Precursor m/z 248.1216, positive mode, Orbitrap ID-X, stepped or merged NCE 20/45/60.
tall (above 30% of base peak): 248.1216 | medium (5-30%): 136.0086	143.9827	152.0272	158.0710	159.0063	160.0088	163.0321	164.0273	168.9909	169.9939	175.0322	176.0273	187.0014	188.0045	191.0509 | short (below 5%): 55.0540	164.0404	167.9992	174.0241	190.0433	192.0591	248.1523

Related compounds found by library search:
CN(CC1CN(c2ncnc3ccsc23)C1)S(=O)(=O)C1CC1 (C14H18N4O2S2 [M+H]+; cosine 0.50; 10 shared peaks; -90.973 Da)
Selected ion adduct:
[M+H-H2O]+
Which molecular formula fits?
C13H19N3OS
What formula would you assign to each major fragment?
191.0509 C9H9N3S+; 175.0322 C9H7N2S+; 164.0273 C7H6N3S+
Please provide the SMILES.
CC(C)(C)CC(O)CNc1ncnc2ccsc12
